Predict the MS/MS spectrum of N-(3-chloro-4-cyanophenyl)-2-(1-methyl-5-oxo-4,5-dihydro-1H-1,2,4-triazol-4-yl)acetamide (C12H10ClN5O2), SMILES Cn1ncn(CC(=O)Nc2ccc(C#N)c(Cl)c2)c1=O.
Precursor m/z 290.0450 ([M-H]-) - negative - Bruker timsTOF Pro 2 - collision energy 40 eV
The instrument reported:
98.036	8
115.030	27
151.007	100
176.002	6
233.024	4
